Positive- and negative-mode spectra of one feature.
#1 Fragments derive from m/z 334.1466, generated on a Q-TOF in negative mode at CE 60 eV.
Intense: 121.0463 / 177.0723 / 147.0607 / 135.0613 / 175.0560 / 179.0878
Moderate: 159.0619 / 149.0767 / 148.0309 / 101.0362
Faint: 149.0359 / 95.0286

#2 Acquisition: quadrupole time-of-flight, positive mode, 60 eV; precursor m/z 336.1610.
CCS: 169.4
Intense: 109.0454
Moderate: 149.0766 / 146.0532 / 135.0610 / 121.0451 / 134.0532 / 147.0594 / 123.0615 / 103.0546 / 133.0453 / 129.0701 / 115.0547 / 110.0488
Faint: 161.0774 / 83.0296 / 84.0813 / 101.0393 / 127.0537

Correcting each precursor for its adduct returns 335.1539 from 334.1466 as [M-H]-; 335.1537 from 336.1610 as [M+H]+.
1. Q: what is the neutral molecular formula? C18H22FNO4
2. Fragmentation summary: from the [M-H]- precursor, 177.0723 C11H10FO-; 175.0560 C11H8FO-; 147.0607 C10H8F-; 135.0613 C9H8F-; 121.0463 C8H6F-
3. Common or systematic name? 1-[4-(3-fluorophenyl)oxane-4-carbonyl]-3-methylpyrrolidine-3-carboxylic acid
4. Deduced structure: CC1(C(=O)O)CCN(C(=O)C2(c3cccc(F)c3)CCOCC2)C1
